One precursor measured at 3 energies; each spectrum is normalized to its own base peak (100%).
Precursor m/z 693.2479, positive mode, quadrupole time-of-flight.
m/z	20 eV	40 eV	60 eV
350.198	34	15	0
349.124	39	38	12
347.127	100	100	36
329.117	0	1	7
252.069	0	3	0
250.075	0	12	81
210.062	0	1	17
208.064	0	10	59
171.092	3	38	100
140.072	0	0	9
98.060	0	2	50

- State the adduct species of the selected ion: [2M+H]+
- Product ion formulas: 347.127 C17H20ClN4O2+; 250.075 C12H13ClN3O+; 208.064 C10H11ClN3+; 98.060 C5H8NO+
- Chemical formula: C17H19ClN4O2
- Putative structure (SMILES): Cc1c(NC(=O)CC2CCCC(=O)N2)cnn1-c1cccc(Cl)c1
